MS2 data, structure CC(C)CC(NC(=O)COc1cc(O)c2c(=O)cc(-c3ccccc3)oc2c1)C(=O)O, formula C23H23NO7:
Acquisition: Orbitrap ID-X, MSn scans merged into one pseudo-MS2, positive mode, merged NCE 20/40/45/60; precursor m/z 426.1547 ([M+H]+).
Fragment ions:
255.0650 100 C15H11O4+
426.1558 49 C23H24NO7+
267.0648 41 C16H11O4+
237.0546 35 C15H9O3+
107.0127 34
153.0183 22 C7H5O4+
233.0822 17
68.9971 15 C3HO2+
295.0602 14 C17H11O5+
380.1500 11 C22H22NO5+
67.0178 10
239.0702 8 C15H11O3+
86.0961 7 C5H12N+
